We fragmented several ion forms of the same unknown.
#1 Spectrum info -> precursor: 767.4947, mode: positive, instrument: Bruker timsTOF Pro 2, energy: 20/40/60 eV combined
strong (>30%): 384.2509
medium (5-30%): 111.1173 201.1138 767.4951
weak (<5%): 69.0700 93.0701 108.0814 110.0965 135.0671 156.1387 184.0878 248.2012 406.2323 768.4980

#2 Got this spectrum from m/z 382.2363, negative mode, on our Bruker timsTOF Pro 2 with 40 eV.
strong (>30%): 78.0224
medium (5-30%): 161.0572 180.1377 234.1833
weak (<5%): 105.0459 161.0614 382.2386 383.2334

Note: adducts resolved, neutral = 383.2437 from 767.4947 as [2M+H]+; 383.2436 from 382.2363 as [M-H]-.
{"formula": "C20H29N7O", "fragments": "from the [2M+H]+ precursor, 384.2509 C20H30N7O+; 156.1387 C9H18NO+; 111.1173 C8H15+; 108.0814 C7H10N+; 69.0700 C5H9+", "smiles": "C1(Nc2ccc3nnnn3n2)CC2(CC(NC(=O)C3(C)CCCCCC3)C2)C1"}
